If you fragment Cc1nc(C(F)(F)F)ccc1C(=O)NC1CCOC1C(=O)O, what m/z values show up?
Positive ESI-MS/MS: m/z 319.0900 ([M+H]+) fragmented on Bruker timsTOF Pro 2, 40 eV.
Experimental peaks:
strong (>30%): 160.0371 [C7H5F3N+] 188.0321 [C8H5F3NO+]
medium (5-30%): 140.0309 [C7H4F2N+] 168.0259 [C8H4F2NO+] 273.0850 [C12H12F3N2O2+]
weak (<5%): 86.0605 [C4H8NO+] 142.0465 [C7H6F2N+] 190.0480 [C8H7F3NO+] 291.0958 [C12H14F3N2O3+] 319.0906 [C13H14F3N2O4+]
